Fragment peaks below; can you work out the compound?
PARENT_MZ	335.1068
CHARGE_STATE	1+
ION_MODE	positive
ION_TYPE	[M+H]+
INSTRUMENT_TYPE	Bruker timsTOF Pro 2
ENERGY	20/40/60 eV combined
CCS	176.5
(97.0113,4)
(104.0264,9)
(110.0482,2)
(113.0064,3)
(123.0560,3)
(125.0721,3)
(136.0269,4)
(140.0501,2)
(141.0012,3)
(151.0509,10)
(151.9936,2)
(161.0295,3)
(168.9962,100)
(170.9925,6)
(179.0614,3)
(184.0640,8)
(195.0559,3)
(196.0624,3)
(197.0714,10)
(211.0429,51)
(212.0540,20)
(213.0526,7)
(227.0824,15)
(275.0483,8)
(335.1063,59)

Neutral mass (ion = [M+H]+): 335.1068 - 1.0073 = 334.0995 Da.
89 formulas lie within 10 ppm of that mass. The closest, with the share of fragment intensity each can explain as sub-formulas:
C15H16FN4O2P +0.1 ppm, 92%
C9H18N8O2S2 +0.3 ppm, 94%
C14H12F2N6O2 +1.6 ppm, 94%
C16H18N2O4S +2.4 ppm, 98%
C9H13ClF2N10 +4.2 ppm, 93%
Record: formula C16H18N2O4S; mass accuracy +2.4 ppm; RDBE 9; chosen by fragment support.
Subformula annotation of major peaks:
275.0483 C13H11N2O3S+, loss of C3H8O
227.0824 C13H11N2O2+, loss of C3H8O2S
211.0429 C10H11O3S+, loss of C6H8N2O
197.0714 C12H9N2O+, loss of C4H10O3S
168.9962 C7H5O3S+, loss of C9H14N2O
151.0509 C7H7N2O2+, loss of C9H12O2S
104.0264 C7H4O+, loss of C9H15N2O3S
Parts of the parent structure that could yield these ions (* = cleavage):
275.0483 *CS(=O)(=O)c1ccccc1C(=O)Nc1ccc(*)nc1
227.0824 *c1ccccc1C(=O)Nc1ccc(OC)nc1
211.0429 *C(=O)c1ccccc1S(=O)(=O)CCC
197.0714 *c1ccc(NC(=O)c2ccccc2*)cn1
The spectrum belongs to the C16H18N2O4S compound CCCS(=O)(=O)c1ccccc1C(=O)Nc1ccc(OC)nc1.
